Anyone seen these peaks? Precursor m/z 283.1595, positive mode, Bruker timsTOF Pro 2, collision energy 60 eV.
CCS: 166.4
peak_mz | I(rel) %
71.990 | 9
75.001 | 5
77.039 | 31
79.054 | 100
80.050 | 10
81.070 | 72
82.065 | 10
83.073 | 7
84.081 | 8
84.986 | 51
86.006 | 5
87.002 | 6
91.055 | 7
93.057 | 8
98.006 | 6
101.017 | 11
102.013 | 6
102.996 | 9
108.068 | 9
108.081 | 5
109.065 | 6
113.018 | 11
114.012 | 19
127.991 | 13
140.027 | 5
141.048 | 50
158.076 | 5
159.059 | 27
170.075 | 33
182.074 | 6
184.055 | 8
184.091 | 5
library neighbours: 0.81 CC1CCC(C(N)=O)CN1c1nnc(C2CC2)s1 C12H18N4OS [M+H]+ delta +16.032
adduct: [M+H]+
neutral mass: 282.1514
formula: C13H22N4OS
precursor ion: C13H23N4OS+
fragments: 170.075 C7H12N3S+; 141.048 C6H9N2S+; 84.986 C2HN2S+; 81.070 C6H9+; 79.054 C6H7+
diagnostic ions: 84.081 = tetrahydropyridinium (piperidine type)
groups: amide; piperidine
smiles: CC1CCC(C(N)=O)CN1c1nnc(C(C)(C)C)s1
name: 1-(5-tert-butyl-1,3,4-thiadiazol-2-yl)-6-methylpiperidine-3-carboxamide
